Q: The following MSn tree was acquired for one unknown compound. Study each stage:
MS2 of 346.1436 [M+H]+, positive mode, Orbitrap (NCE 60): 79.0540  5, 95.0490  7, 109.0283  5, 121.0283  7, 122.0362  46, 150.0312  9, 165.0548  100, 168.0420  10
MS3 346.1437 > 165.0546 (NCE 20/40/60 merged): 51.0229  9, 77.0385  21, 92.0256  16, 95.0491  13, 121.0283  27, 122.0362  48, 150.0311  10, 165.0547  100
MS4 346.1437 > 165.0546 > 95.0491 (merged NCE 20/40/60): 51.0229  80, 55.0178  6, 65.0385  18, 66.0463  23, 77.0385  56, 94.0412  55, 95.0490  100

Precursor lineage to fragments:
C22H20NO3+ -(C13H11N)-> C9H9O3+ -(C3H2O2)-> C6H7O+
formula: C22H19NO3
name: N-(9H-fluoren-2-yl)-2,3-dimethoxybenzamide
smiles: COc1cccc(C(=O)Nc2ccc3c(c2)Cc2ccccc2-3)c1OC
